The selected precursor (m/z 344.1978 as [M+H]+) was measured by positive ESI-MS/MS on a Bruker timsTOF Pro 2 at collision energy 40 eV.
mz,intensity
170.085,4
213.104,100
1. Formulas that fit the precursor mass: C16H32ClF2NS (-2.0 ppm), C19H25N3O3 (+2.7 ppm), C16H27ClFN5 (-9.8 ppm); 40 CHNOPSFCl formulas within 10 ppm
2. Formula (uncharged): C19H25N3O3
3. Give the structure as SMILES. Cc1cc(C)cc(-n2nc(C(=O)NC3(CO)CCOCC3)cc2C)c1
